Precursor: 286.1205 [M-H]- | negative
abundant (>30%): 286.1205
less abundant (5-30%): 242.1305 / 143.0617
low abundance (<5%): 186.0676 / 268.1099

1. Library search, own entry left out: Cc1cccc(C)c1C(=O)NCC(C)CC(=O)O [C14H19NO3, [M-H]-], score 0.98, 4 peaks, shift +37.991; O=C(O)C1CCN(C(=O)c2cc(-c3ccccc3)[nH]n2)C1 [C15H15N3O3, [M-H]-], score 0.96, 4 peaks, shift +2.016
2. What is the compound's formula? C15H17N3O3
3. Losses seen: CO2 (carbon dioxide) to 242.1305
4. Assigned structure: O=C(O)CCCCNC(=O)c1ccc(-c2ccn[nH]2)cc1
5. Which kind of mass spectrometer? Orbitrap ID-X
6. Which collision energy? NCE 20%
